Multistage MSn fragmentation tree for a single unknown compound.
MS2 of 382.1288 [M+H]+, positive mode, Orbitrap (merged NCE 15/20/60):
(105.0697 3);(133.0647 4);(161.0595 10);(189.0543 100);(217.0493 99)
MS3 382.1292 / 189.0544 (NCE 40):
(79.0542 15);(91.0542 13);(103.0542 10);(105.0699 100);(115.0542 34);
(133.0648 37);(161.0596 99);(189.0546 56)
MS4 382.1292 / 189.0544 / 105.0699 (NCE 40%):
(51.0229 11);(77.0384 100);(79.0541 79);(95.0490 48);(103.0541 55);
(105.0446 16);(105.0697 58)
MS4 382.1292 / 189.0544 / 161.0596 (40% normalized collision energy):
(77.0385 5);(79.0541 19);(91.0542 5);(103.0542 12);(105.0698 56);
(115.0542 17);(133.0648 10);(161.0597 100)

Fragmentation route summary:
C21H20NO6+, minus C10H11NO3 gives C11H9O3+, minus C3O3 gives C8H9+
C21H20NO6+, minus C10H11NO3 gives C11H9O3+, minus CO gives C10H9O2+
formula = C21H19NO6
class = Carboxylic acids and derivatives
smiles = Cc1c(CC(=O)NC(Cc2ccccc2)C(=O)O)c(=O)oc2cc(O)ccc12
name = EiM07-28439
